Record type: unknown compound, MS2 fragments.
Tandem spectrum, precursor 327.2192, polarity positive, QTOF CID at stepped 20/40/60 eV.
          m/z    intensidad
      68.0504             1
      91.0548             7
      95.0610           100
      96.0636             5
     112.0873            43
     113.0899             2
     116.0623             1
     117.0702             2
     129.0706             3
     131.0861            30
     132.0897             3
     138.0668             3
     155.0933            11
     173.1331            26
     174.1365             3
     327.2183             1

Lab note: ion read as [M+H]+, so M = 327.2192 - 1.0073 = 326.2119 Da.
Accurate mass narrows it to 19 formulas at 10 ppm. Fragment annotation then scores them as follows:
C16H27FN4O2 +0.4 ppm, 94%
C17H31N2O2P -1.2 ppm, 70%
C19H26N4O +3.9 ppm, 94%
C16H30N4OS -6.5 ppm, 93%
C12H23FN10 +8.6 ppm, 89%
Tied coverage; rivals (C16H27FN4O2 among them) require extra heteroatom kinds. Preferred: C19H26N4O, +3.9 ppm, RDBE 9.
What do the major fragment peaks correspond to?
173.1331 C13H17+, loss of C6H10N4O
155.0933 C6H11N4O+, loss of C13H16
131.0861 C10H11+, loss of C9H16N4O
112.0873 C5H10N3+, loss of C14H17NO
95.0610 C5H7N2+, loss of C14H20N2O
Each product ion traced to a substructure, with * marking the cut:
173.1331 *C1CCCc2ccc(C(C)C)cc21
155.0933 *NC(=O)NCc1cn(C)cn1
112.0873 *NCc1cn(C)cn1
95.0610 *Cc1cn(C)cn1
Our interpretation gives 3-[(1-methyl-1H-imidazol-4-yl)methyl]-1-[(1S)-7-(propan-2-yl)-1,2,3,4-tetrahydronaphthalen-1-yl]urea (C19H26N4O): C1Cc2ccc(C(C)C)cc2C(NC(=O)NCc2cn(C)cn2)C1
